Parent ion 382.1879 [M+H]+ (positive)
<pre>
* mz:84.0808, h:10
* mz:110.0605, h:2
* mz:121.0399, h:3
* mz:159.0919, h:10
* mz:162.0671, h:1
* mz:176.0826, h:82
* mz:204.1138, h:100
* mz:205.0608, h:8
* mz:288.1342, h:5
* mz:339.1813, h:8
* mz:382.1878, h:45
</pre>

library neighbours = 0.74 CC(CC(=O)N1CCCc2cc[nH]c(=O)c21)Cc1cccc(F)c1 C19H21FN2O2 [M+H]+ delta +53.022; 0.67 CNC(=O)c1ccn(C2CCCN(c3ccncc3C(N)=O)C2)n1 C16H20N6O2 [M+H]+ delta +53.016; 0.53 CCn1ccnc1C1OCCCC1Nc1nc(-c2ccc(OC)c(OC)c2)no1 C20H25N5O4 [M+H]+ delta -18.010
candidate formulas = C20H23N5O3 (+1.4 ppm), C19H28ClN3O3 (-3.4 ppm), C14H28ClN5O5 (+7.2 ppm); 60 CHNOPSFCl formulas within 10 ppm
formula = C20H23N5O3
fragments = 205.0608 C10H9N2O3+; 204.1138 C11H14N3O+; 176.0826 C9H10N3O+; 159.0919 C10H11N2+; 84.0808 C5H10N+
groups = methoxy; benzene ring; pyridine; piperidine
smiles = c1(N2CCC(Nc3cccnc3)CC2)nc(-c2ccc(OC)c(OC)c2)no1
instrument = Bruker timsTOF Pro 2
collision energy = 20 eV
ccs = 187.7
